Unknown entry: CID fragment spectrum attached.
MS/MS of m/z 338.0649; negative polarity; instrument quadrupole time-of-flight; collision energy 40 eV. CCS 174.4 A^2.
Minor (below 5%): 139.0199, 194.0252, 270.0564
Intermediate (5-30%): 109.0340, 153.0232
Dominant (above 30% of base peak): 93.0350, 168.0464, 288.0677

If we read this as [M-H]-, the neutral should be 338.0649 + 1.0073 = 339.0722 Da.
We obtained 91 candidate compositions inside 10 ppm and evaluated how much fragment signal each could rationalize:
C16H12F3NO4 +1.0 ppm, 100%
C9H12F3N7O2S -1.0 ppm, 100%
C12H11F2N7OS +2.3 ppm, 100%
C11H13ClF3N5O2 +3.5 ppm, 100%
Fragment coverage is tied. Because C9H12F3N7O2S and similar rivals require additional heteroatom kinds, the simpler C16H12F3NO4 is chosen (+1.0 ppm; RDBE 10).
Key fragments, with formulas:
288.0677 C15H11FNO4-, loss of CF2
168.0464 C8H7FNO2-, loss of C8H4F2O2
153.0232 C7H4FNO2-, loss of C9H7F2O2
93.0350 C6H5O-, loss of C10H6F3NO3
Cleaved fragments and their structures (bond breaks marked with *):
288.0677 *Oc1ccccc1C(=O)Nc1ccc(F)c(C(=O)OC)c1
168.0464 *Nc1ccc(F)c(C(=O)OC)c1
153.0232 *Nc1ccc(F)c(C(=O)O*)c1
93.0350 *Oc1ccccc1*
With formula C16H12F3NO4, the structure that explains the spectrum is COC(=O)c1cc(NC(=O)c2ccccc2OC(F)F)ccc1F.
